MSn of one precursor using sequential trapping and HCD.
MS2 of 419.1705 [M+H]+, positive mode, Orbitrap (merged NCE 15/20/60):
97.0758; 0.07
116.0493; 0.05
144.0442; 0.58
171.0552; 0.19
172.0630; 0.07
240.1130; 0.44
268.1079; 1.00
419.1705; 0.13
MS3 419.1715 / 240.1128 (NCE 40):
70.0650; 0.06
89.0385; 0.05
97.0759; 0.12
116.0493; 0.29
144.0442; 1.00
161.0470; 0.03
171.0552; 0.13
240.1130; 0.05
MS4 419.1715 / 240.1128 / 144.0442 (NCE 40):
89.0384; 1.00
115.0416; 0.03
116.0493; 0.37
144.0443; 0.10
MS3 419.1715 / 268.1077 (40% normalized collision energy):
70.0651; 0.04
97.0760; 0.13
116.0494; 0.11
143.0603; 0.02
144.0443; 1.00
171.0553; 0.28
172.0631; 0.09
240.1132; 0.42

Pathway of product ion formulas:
C23H23N4O4+, minus C9H9NO3 gives C14H14N3O+, minus C5H8N2 gives C9H6NO+
C23H23N4O4+, minus C8H9NO2 gives C15H14N3O2+
1. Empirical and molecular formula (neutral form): C23H22N4O4
2. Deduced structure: CCCc1nnc(-c2cc3ccccc3n2CC(=O)Nc2ccc3c(c2)OCCO3)o1
